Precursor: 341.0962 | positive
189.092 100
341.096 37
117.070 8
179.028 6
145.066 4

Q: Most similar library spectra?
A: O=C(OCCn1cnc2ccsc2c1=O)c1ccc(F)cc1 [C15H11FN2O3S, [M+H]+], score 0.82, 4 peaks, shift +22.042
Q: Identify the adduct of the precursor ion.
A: [M+H]+
Q: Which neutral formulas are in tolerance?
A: C18H16N2O3S (+2.2 ppm), C15H23ClF2S2 (-2.5 ppm), C13H20ClF2N2O2P (-8.7 ppm), C18H13FN2O4 (+8.8 ppm); 97 CHNOPSFCl formulas within 10 ppm
Q: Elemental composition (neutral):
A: C18H16N2O3S
Q: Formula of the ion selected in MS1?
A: C18H17N2O3S+
Q: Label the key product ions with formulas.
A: 189.092 C12H13O2+; 179.028 C8H7N2OS+; 117.070 C9H9+
Q: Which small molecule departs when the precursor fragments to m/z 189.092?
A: C6H4N2OS
Q: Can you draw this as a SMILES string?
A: O=C(OCCn1cnc2ccsc2c1=O)C1(c2ccccc2)CC1
Q: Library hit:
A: 2-{4-oxo-3H,4H-thieno[3,2-d]pyrimidin-3-yl}ethyl 1-phenylcyclopropane-1-carboxylate
Q: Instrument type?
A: Bruker timsTOF Pro 2
Q: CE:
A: 20 eV
Q: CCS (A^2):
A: 173.9
